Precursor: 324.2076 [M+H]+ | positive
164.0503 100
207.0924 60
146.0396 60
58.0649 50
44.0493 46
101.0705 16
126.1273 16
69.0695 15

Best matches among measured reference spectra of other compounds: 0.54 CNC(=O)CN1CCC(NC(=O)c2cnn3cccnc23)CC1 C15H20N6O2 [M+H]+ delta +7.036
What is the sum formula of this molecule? C17H26FN3O2
Give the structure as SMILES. CN(CCNC(=O)NCC(O)c1cccc(F)c1)C1CCCC1
Instrument: Orbitrap ID-X
Which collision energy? NCE 60%
